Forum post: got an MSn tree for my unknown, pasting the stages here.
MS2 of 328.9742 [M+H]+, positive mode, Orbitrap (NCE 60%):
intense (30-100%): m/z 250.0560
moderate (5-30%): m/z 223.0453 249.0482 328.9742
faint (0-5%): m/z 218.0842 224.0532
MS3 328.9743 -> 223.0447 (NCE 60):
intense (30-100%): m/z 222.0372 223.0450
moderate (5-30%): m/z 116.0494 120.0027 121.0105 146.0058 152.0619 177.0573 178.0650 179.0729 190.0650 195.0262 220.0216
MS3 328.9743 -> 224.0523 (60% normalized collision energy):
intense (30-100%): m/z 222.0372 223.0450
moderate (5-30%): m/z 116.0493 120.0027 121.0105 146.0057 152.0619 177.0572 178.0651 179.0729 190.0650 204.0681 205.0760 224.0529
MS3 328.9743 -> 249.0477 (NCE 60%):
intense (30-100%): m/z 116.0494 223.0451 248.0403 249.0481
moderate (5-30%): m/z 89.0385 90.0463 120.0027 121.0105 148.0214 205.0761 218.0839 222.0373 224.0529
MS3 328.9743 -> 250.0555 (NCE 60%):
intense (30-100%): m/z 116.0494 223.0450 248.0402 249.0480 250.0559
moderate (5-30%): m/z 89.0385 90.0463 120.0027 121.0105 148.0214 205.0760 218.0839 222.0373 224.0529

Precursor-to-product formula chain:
C15H10BrN2S+ -(BrH)-> C15H9N2S+
C15H10BrN2S+ -(Br)-> C15H10N2S+
FORMULA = C15H9BrN2S
SMILES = c12ccccc1sc1nc(-c3ccc(Br)cc3)cn12
